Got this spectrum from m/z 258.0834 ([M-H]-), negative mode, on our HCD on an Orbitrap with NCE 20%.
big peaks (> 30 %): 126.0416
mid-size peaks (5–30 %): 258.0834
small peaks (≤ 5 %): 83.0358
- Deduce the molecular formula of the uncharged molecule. C8H13N5O5
- Exercise: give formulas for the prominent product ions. 126.0416 C3H4N5O-
- What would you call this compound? 6-Amino-5-azacytidine
- Identify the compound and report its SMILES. Nc1nc(N)n(C2OC(CO)C(O)C2O)c(=O)n1
